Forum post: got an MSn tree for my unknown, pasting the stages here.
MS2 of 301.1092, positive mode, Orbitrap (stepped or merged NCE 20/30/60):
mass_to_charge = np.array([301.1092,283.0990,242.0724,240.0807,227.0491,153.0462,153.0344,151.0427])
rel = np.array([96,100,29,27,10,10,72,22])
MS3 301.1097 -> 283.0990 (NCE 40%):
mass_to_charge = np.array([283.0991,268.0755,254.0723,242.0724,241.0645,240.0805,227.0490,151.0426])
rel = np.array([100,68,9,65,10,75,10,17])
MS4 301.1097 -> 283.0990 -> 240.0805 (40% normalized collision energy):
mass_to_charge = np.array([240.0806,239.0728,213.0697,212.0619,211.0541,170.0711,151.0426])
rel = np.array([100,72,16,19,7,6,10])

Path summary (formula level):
C15H14FN4O2+ -(H2O)-> C15H12FN4O+ -(C2H3O)-> C13H9FN4+
Q: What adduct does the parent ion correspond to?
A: [M+H]+
Q: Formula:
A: C15H13FN4O2
Q: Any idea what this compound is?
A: 3-FLUORO-4-METHOXY-N-{3-METHYL-[1,2,4]TRIAZOLO[4,3-A]PYRIDIN-8-YL}BENZAMIDE
Q: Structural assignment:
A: COc1ccc(C(=O)Nc2cccn3c(C)nnc23)cc1F
